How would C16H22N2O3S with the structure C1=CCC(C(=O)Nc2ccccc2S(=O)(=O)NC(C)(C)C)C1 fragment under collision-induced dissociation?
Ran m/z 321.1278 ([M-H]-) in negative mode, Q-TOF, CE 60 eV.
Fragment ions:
91.0428	19
92.0508	49
107.0381	64
120.0118	26
131.0617	15
156.0117	18
171.0238	100
227.0862	16
